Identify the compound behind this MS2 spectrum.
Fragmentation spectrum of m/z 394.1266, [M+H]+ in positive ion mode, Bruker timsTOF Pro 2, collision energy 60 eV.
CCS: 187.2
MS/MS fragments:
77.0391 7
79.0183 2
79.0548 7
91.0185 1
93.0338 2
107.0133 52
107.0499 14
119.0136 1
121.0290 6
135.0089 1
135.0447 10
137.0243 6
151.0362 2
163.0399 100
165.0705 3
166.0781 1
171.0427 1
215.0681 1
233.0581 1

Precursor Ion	C20H19F3NO4+
Diagnostic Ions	77.0391 = phenyl
Formula	C20H18F3NO4
Smiles	O=C(c1cccc2c1OCCO2)N1CCOC(c2cccc(C(F)(F)F)c2)C1
